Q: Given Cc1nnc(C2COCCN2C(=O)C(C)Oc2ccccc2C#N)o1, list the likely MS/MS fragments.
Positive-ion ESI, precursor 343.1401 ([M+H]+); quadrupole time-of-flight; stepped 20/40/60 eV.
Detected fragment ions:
- Intense (above 30% of base peak): 85.040 86.060 112.076 146.061 259.108 343.140
- Moderate (5-30%): 91.055 119.049 120.045 141.079 170.093 230.092
Collision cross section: 174.1
